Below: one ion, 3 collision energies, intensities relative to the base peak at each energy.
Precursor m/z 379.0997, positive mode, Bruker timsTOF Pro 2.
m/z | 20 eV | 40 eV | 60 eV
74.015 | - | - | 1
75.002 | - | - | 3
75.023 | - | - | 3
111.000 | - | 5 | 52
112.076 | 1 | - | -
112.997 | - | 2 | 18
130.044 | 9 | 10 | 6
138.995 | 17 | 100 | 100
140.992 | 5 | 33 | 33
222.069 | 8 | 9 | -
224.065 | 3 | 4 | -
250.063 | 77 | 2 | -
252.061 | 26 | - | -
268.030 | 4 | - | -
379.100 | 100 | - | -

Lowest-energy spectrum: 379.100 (C17H20ClN4O2S+) on top. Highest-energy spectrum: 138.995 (C7H4ClO+) on top.
- Precursor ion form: [M+H]+
- Elemental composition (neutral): C17H19ClN4O2S
- SMILES: CCc1nnc(NC(=O)C2CCCN(C(=O)c3ccc(Cl)cc3)C2)s1
